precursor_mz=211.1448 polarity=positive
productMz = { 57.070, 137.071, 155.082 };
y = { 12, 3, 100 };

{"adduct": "[M+H]+", "formula": "C11H18N2O2", "fragments": "155.082 C7H11N2O2+; 57.070 C4H9+", "smiles": "CC(C)c1cc(C(=O)O)nn1C(C)(C)C", "name": "1-tert-butyl-5-(propan-2-yl)-1H-pyrazole-3-carboxylic acid", "instrument": "Orbitrap ID-X", "collision_energy": "NCE 20%"}
